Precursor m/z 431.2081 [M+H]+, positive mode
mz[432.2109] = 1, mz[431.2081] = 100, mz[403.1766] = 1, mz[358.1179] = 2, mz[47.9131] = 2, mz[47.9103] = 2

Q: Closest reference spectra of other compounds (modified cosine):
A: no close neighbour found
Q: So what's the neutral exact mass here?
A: 430.2005
Q: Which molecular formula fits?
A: C25H26N4O3
Q: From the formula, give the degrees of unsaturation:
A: 15
Q: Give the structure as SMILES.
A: CCN(CC)c1nc2cc(C(=O)NCc3ccc(C)o3)ccc2c(=O)n1-c1ccccc1
Q: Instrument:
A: Orbitrap ID-X
Q: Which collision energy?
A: NCE 20
